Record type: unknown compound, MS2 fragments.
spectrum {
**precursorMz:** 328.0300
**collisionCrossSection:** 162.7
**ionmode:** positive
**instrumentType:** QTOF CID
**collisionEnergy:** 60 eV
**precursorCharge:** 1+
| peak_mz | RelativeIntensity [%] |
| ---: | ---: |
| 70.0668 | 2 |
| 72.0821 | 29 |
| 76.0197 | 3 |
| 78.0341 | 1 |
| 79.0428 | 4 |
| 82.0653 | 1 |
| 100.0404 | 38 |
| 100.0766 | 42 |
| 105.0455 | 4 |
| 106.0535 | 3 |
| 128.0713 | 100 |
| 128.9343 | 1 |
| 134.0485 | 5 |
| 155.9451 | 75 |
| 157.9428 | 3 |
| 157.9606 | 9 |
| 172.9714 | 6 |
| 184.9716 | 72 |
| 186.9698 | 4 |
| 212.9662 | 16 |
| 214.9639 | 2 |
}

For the [M+H]+ case the neutral comes to 328.0300 - 1.0073 = 327.0227 Da.
Allowing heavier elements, C12H14BrN3O3 fits at +2.7 ppm (RDBE 7).
Fragment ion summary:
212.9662 C7H6BrN2O+, loss of C5H9NO2
184.9716 C6H6BrN2+, loss of C6H9NO3
172.9714 C5H6BrN2+, loss of C7H9NO3
157.9606 C5H5BrN+, loss of C7H10N2O3
155.9451 C5H3BrN+, loss of C7H12N2O3
128.0713 C6H10NO2+, loss of C6H5BrN2O
100.0766 C5H10NO+, loss of C7H5BrN2O2
100.0404 C4H6NO2+, loss of C8H9BrN2O
72.0821 C4H10N+, loss of C8H5BrN2O3
Explained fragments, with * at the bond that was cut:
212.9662 *CC(=O)Nc1ccc(Br)cn1
172.9714 *Nc1ccc(Br)cn1
157.9606 *c1ccc(Br)cn1
155.9451 *c1ccc(Br)cn1
Compound: O1CCC(N(C)CC(=O)Nc2ccc(Br)cn2)C1=O; Formula: C12H14BrN3O3
WARNING: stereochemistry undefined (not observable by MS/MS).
